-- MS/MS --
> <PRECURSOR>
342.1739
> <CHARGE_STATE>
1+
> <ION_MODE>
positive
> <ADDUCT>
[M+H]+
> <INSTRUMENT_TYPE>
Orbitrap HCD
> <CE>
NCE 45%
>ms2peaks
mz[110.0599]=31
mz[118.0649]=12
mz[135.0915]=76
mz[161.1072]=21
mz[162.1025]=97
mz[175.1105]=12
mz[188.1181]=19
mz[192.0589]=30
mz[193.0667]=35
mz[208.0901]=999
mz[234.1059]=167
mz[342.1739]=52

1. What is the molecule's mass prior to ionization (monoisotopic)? 341.1674
2. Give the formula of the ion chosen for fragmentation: C18H24N5S+
3. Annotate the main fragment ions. 234.1059 C12H16N3S+; 208.0901 C10H14N3S+; 162.1025 C9H12N3+
4. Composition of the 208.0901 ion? C10H14N3S+
5. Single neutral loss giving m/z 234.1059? C6H8N2
6. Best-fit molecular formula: C18H23N5S
7. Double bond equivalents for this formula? 10
8. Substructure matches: tertiary amine; aniline nitrogen; thioether; pyridine; piperazine; pyrimidine
9. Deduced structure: CSc1nc(C2CC2)cc(N2CCN(Cc3ccccn3)CC2)n1
